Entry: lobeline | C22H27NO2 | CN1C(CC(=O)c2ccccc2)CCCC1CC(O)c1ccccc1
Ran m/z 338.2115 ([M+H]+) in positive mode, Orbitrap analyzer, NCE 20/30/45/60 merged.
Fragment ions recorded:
over 30%: 96.0805 [C6H10N+], 105.0332 [C7H5O+], 216.1383 [C14H18NO+], 338.2115 [C22H28NO2+]
5 to 30%: 70.0648 [C4H8N+], 79.0538 [C6H7+], 91.0538 [C7H7+], 94.0647 [C6H8N+], 98.0961 [C6H12N+], 200.1433 [C14H18N+], 218.1540 [C14H20NO+], 320.2008 [C22H26NO+]
up to 5%: 68.0491 [C4H6N+], 77.0382 [C6H5+], 81.0568 [C5H7N+], 95.0488 [C6H7O+], 109.0882 [C7H11N+], 128.0617 [C10H8+], 143.0852 [C11H11+]
